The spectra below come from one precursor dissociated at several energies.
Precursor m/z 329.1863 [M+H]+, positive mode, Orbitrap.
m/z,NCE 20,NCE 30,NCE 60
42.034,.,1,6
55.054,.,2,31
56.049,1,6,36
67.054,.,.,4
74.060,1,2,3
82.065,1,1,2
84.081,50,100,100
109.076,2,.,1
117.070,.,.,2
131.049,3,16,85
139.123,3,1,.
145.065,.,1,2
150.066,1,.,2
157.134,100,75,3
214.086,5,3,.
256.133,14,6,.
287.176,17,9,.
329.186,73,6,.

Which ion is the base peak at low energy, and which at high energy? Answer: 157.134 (C8H17N2O+) and 84.081 (C5H10N+), respectively.
Determine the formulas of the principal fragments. 287.176 C17H23N2O2+, 256.133 C16H18NO2+, 157.134 C8H17N2O+, 131.049 C9H7O+, 84.081 C5H10N+, 56.049 C3H6N+, 55.054 C4H7+
Composition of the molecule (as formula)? C19H24N2O3
Annotated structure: CC(=O)N(C)C1CCN(C(=O)CCc2cc3ccccc3o2)CC1
